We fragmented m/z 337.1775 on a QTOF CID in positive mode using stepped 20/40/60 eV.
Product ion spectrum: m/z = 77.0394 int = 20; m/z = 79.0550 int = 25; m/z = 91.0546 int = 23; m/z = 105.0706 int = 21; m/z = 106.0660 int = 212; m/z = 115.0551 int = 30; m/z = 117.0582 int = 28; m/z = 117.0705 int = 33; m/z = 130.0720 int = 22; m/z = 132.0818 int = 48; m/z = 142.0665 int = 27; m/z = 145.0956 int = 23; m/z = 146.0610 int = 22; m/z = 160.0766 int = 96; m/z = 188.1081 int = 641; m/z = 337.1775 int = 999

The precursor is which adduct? [M+H]+. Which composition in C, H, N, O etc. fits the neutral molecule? C18H20N6O. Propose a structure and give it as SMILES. n1(C)ncc2c(NCc3cccc(NC(=O)C4CCC4)c3)ncnc21.
